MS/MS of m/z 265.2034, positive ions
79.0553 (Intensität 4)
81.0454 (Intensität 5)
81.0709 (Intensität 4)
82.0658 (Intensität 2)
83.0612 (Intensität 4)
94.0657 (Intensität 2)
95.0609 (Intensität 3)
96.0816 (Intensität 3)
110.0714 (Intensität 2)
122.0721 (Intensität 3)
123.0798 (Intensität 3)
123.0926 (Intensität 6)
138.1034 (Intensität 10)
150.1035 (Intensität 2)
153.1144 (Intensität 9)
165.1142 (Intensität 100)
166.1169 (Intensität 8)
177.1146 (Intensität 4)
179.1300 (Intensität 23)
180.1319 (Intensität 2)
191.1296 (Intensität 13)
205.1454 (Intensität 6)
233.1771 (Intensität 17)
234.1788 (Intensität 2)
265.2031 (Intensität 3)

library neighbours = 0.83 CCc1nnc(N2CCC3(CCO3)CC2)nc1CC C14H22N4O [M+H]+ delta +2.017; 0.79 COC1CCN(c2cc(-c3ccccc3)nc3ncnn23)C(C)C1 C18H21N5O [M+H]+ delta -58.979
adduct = [M+H]+
formula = C14H24N4O
groups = methoxy, piperidine
smiles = CCc1nnc(N2CCC(OC)CC2C)nc1CC
instrument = Bruker timsTOF Pro 2
collision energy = 40 eV
